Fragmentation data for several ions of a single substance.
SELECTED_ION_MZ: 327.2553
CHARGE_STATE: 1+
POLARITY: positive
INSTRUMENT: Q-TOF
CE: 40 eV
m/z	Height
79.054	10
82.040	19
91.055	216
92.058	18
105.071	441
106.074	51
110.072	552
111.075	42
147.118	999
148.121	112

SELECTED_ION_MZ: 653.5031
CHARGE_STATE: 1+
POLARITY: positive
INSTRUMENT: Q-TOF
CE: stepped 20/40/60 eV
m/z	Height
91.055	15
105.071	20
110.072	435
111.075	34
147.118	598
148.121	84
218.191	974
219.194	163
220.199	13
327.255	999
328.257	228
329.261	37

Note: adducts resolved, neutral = 326.2480 from 327.2553 as [M+H]+; 326.2479 from 653.5031 as [2M+H]+.
Elemental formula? C20H30N4. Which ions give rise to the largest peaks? from the [2M+H]+ precursor, 327.255 C20H31N4+, 218.191 C15H24N+, 147.118 C11H15+, 110.072 C5H8N3+. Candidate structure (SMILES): CC(C)Cc1ccc(CNC(c2nnc3n2CCC3)C(C)C)cc1.
